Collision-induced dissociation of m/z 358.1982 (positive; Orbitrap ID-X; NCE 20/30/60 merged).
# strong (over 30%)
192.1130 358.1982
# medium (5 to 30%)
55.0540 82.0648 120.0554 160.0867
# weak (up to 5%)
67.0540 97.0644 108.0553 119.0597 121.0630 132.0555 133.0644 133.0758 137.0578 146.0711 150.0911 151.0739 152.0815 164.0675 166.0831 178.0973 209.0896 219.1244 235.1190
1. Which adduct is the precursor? [M+H]+
2. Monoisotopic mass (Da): 357.1913
3. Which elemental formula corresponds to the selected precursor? C17H24N7O2+
4. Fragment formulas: 192.1130 C10H14N3O+, 160.0867 C9H10N3+, 120.0554 C6H6N3+, 82.0648 C5H8N+, 55.0540 C4H7+
5. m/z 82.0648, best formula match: C5H8N+
6. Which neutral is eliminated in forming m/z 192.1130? C7H10N4O
7. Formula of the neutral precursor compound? C17H23N7O2
8. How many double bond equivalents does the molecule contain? 10
9. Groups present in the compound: amide, methoxy, aniline nitrogen, pyrrolidine, pyrimidine
10. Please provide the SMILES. COC1CC(CNC(=O)c2cn(CC3CC3)nn2)N(c2ccncn2)C1
